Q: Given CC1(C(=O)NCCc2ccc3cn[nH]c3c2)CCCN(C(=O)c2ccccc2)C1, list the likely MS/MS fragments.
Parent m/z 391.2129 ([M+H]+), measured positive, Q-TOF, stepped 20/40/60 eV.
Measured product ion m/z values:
# m/z|height|ion
105.034|100|C7H5O+
391.213|83|C23H27N4O2+
202.123|31|C13H16NO+
145.076|29|C9H9N2+
77.039|23|C6H5+
230.118|15|C14H16NO2+
269.176|7|C16H21N4+
229.134|3|C14H17N2O+
118.065|3|C8H8N+
373.203|2|C23H25N4O+
Collision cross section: 187.6
